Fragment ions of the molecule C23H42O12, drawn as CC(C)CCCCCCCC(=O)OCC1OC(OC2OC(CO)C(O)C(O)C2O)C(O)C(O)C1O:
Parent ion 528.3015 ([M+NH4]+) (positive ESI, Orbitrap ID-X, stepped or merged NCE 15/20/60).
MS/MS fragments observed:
331.212=100.0; 313.201=20.5; 95.085=19.9; 81.033=9.3; 127.039=9.3; 85.028=9.3; 145.049=8.2; 69.033=7.7; 97.028=6.9; 81.070=6.3;
57.070=6.1; 295.191=5.3; 109.101=5.0; 69.070=4.3; 151.148=3.7; 109.028=3.7; 71.085=3.2; 83.085=2.9; 67.054=2.9; 85.101=2.7
